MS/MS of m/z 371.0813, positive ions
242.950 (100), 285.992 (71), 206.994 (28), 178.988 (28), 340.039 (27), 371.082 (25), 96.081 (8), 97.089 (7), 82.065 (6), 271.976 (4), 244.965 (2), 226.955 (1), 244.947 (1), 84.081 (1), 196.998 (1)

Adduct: [M+H]+
Formula: C14H18ClF3N2O2S
Precursor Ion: C14H19ClF3N2O2S+
Neutral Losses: CH5N (methylamine) to 340.039
Smiles: CNCC1CCCN(S(=O)(=O)c2ccc(Cl)c(C(F)(F)F)c2)C1
Instrument: Bruker timsTOF Pro 2
Collision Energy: 40 eV
Ccs: 180.5
